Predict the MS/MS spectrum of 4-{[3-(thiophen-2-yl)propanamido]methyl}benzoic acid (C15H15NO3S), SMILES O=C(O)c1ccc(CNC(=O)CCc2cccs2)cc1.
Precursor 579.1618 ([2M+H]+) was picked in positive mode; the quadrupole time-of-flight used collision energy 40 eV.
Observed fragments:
s (>30%)	134.0602 135.0456 272.0739 290.0852
m (5-30%)	123.0818 139.0216 152.0702 230.0624
